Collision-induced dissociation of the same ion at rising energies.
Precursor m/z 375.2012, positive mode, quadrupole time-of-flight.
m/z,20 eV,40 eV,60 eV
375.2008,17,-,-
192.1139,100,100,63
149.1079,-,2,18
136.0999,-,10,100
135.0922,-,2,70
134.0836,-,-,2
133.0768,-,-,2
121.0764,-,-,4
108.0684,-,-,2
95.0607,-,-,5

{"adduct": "[M+H]+", "formula": "C17H25F3N4O2", "smiles": "COC1(C(F)(F)F)CCN(C(=O)NCC2CCCn3cc(C)nc32)CC1"}
